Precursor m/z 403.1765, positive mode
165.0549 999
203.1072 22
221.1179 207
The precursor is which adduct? [M+H]+
If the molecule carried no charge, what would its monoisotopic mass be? 402.1679
Proposed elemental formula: C22H26O7
Calculated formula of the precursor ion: C22H27O7+
What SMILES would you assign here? CCCC1=CC2=C(CO1)C(=O)C(C)(O)C(OC(=O)c1c(C)cc(OC)cc1O)C2
Instrument: Orbitrap ID-X
Collision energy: NCE 15%
